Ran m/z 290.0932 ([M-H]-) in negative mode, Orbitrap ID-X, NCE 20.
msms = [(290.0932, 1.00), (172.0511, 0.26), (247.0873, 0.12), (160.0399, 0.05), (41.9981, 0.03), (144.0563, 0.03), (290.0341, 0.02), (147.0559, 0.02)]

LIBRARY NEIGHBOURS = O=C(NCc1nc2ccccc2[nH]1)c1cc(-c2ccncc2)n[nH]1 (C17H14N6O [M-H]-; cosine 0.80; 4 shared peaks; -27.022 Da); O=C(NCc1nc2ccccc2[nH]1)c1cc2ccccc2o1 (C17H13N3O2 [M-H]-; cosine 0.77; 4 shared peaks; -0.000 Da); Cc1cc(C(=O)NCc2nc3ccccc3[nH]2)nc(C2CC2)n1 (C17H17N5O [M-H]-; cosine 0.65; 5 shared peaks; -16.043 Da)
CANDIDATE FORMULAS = C9H14F5N3O2 (-0.5 ppm), C17H13N3O2 (-1.0 ppm), C12H14ClN7 (+1.9 ppm); 18 CHNOPSFCl formulas within 5 ppm
FORMULA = C17H13N3O2
FRAGMENTS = 172.0511 C9H6N3O-; 160.0399 C9H6NO2-
DIAGNOSTIC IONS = 41.9981 = cyanate
SMILES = O=C(NCc1nc2ccccc2[nH]1)c1coc2ccccc12
